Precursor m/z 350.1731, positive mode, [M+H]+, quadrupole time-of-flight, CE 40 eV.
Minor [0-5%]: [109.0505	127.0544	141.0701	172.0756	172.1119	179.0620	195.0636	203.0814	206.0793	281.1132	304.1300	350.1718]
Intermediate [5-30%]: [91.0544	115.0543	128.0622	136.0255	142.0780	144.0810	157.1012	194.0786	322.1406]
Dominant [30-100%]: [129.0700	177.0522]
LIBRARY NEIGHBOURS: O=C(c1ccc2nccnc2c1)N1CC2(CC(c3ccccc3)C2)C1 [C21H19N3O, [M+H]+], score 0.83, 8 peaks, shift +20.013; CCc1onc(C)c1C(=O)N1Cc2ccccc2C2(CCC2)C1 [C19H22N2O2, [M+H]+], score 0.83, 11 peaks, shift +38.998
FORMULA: C18H19N7O
FRAGMENTS: 194.0786 C6H8N7O+, 177.0522 C6H5N6O+, 157.1012 C12H13+, 144.0810 C10H10N+, 142.0780 C11H10+, 129.0700 C10H9+, 115.0543 C9H7+, 91.0544 C7H7+
SMILES: c1cccc2c1CN(C(=O)c1nc(C)n(-c3nnc[nH]3)n1)CC21CCC1
